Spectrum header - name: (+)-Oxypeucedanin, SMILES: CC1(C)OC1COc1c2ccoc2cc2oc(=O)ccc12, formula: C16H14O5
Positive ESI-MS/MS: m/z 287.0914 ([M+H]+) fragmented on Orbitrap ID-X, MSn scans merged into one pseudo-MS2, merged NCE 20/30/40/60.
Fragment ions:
strong (>30%): 203.0339 [C11H7O4+] 147.0439 91.0541 287.0915 [C16H15O5+]
medium (5-30%): 59.0488 [C3H7O+] 131.0490 65.0386 [C5H5+] 85.0645 [C5H9O+] 57.0696 [C4H9+] 159.0439 [C10H7O2+] 119.0490
weak (<5%): 77.0385 [C6H5+] 103.0542 95.0491 175.0391 [C10H7O3+] 41.0384 [C3H5+]
